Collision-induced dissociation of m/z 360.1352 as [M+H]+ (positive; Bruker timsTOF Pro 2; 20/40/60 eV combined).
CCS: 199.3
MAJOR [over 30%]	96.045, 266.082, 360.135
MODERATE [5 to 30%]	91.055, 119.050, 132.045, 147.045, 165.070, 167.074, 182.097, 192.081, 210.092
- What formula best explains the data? C21H17N3O3
- Enter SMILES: O=C(Nc1ccncc1)c1cccc(NC(=O)C2Cc3ccccc3O2)c1
